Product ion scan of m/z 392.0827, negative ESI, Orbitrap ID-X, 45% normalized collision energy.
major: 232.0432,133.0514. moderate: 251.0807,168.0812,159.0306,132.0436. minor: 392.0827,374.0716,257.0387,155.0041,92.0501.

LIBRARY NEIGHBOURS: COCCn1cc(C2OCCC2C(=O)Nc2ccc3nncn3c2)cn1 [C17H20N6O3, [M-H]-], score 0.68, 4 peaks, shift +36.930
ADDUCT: [M-H]-
CANDIDATE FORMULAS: C19H15N5O3S (+1.1 ppm), C12H21F2NO9S (-1.4 ppm), C10H24ClN5O5S2 (-1.9 ppm), C13H16N9O2PS (+3.7 ppm), C21H16ClN3O3 (+5.0 ppm); 82 CHNOPSFCl formulas within 5 ppm
FORMULA: C19H15N5O3S
PRECURSOR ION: C19H14N5O3S-
NEUTRAL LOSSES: H2O (water) to 374.0716
SMILES: O=C(Nc1nc2ccncc2[nH]1)c1ccc(NS(=O)(=O)c2ccccc2)cc1
